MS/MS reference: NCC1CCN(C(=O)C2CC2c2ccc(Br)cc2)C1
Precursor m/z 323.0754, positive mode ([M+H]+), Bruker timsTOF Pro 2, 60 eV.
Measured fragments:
above 30% of base peak: m/z 144.057 [C10H8O+],116.062 [C9H8+],115.055 [C9H7+]
5-30%: m/z 84.081 [C5H10N+]
below 5%: m/z 168.965 [C7H6Br+],101.109 [C5H13N2+]
